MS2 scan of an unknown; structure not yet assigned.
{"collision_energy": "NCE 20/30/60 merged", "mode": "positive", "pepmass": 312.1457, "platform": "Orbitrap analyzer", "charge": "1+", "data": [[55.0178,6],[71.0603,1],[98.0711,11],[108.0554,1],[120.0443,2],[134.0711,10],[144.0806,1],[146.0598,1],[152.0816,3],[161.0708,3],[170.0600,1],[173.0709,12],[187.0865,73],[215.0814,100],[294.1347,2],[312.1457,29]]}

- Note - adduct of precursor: [M+H]+
- What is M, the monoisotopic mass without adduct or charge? 311.1382
- The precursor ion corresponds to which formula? C16H18N5O2+
- Assign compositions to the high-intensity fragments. 215.0814 C12H11N2O2+; 187.0865 C11H11N2O+; 173.0709 C10H9N2O+
- What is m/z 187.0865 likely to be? C11H11N2O+
- Which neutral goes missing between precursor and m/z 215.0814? C4H7N3
- What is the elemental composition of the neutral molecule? C16H17N5O2
- Rings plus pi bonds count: 11
- Detected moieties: amide; benzene ring; pyrazole; pyrimidine
- Structural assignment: Cn1cc(NC(=O)CCCc2nc(=O)c3ccccc3[nH]2)cn1
